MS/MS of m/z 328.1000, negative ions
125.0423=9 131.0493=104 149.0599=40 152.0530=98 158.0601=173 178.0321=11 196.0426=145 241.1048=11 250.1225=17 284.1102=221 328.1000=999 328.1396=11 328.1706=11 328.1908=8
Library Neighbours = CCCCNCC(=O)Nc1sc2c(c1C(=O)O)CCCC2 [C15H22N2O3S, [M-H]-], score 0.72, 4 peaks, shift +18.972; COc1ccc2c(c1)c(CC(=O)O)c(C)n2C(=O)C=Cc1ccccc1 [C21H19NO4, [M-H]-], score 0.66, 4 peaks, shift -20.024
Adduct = [M-H]-
Formula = C18H19NO3S
Fragments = 284.1102 C17H18NOS-, 196.0426 C9H10NO2S-, 131.0493 C9H7O-
Smiles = O=C(CCc1ccccc1)Nc1sc2c(c1C(=O)O)CCCC2
Instrument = Orbitrap ID-X
Collision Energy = NCE 20%
